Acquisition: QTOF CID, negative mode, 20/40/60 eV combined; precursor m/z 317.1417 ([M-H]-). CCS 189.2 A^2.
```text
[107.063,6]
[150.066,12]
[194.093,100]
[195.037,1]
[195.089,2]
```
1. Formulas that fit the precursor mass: C16H19FN4O2 (-0.7 ppm), C10H25Cl2FN6 (-3.8 ppm), C14H18F4N4 (+7.0 ppm), C11H25F2N2O4P (-9.5 ppm); 38 CHNOPSFCl formulas within 10 ppm
2. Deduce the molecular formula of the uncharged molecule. C16H19FN4O2
3. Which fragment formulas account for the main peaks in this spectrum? 194.093 C9H12N3O2-; 150.066 C7H8N3O-
4. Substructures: amide; pyridine; pyrazole; aryl fluoride
5. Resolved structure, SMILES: CC1Cc2c(C(=O)NCCc3ncccc3F)n[nH]c2C(C)O1
